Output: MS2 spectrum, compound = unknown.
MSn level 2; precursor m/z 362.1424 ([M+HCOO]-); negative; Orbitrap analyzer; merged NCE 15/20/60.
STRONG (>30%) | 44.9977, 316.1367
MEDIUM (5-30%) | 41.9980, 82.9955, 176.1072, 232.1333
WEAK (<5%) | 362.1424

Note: [M+HCOO]- assumed; M = 362.1424 - 44.9982 = 317.1442 Da.
18 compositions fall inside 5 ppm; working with C18H23NO2S (-2.4 ppm; RDBE 8).
Annotated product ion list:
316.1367 C18H22NO2S-, loss of formic acid from the adduct (CH2O2)
232.1333 C14H18NO2-, loss of C5H6O2S
176.1072 C11H14NO-, loss of C8H10O3S
82.9955 C4H3S-, loss of C15H21NO4
41.9980 CNO-, loss of C18H24O3S; cyanate
Pieces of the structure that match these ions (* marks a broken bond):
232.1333 *C(O)CCNC(=O)c1ccc(C(C)(C)C)cc1
176.1072 *NC(=O)c1ccc(C(C)(C)C)cc1
82.9955 *c1cccs1
This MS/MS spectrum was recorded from CC(C)(C)c1ccc(C(=O)NCCC(O)c2cccs2)cc1, which has the formula C18H23NO2S.
Closely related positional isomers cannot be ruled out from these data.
